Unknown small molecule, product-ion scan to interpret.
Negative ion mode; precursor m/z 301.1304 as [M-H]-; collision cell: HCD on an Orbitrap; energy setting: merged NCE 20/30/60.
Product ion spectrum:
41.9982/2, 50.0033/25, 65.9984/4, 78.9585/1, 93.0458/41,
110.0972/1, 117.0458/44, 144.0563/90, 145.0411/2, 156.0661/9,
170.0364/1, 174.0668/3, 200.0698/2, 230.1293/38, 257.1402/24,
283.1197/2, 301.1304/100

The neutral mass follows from [M-H]- as 301.1304 + 1.0073 = 302.1377 Da.
17 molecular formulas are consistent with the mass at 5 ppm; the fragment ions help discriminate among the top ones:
C13H20F2N4S 0.0 ppm, 73%
C15H18N4O3 -0.7 ppm, 99%
C9H19N8O2P +2.7 ppm, 96%
C12H19FN4O4 -4.5 ppm, 53%
Fragment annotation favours C15H18N4O3, with a -0.7 ppm error and RDBE of 9.
How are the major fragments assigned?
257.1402 C14H17N4O-, loss of carbon dioxide (CO2)
174.0668 C9H8N3O-, loss of C6H9NO2
156.0661 C7H10NO3-, loss of C8H7N3
144.0563 C8H6N3-, loss of C7H11NO3
50.0033 C3N-, loss of C12H17N3O3
Substructures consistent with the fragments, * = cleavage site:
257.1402 *C(NC(=O)c1cnn(-c2cccnc2)c1)C(C)CC
174.0668 *C(=O)c1cnn(-c2cccnc2)c1
156.0661 *C(=O)NC(C(=O)O)C(C)CC
144.0563 *c1cnn(-c2cccnc2)c1
Hence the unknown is c1(-n2cc(C(=O)NC(C(=O)O)C(C)CC)cn2)cccnc1, corresponding to C15H18N4O3.
